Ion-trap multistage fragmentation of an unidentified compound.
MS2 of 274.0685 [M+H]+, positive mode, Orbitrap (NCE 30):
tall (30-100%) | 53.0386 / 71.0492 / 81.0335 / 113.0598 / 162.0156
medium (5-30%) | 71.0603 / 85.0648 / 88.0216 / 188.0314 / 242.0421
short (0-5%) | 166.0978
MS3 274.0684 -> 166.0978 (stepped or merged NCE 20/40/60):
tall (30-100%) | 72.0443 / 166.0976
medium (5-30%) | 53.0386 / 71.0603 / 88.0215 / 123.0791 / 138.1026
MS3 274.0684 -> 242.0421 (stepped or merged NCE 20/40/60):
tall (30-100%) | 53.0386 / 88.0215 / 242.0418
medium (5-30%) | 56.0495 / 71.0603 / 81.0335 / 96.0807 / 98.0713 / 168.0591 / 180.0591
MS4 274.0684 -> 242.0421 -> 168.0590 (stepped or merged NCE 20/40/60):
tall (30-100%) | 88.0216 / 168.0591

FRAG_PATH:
C10H16N3O2S2+ -(CH4O)-> C9H12N3OS2+
Q: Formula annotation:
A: C10H15N3O2S2
Q: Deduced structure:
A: COC(=O)C(Sc1nnc(N(C)C)s1)C1CC1
